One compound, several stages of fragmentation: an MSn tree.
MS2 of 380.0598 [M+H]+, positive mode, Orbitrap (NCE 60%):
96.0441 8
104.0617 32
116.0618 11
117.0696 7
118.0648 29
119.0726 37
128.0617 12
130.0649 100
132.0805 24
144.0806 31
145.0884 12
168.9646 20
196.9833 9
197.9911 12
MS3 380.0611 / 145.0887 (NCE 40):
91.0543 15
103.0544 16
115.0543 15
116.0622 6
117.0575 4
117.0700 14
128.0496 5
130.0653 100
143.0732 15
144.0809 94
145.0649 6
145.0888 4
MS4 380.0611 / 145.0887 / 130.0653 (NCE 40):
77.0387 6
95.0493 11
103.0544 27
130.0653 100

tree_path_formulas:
C16H19BrN3O3+, minus C6H8BrN2O3 gives C10H11N+, minus CH3 gives C9H8N+
Formula: C16H18BrN3O3
Smiles: Cc1cc(CNC(=O)N2CCOC(c3ccccc3Br)C2)on1
